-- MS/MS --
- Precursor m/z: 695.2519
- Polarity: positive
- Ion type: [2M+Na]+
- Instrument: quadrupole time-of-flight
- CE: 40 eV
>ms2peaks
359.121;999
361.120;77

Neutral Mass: 336.1308
Formula: C17H21FN2O2S
Precursor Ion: C34H42F2N4NaO4S2+
Rdbe: 8
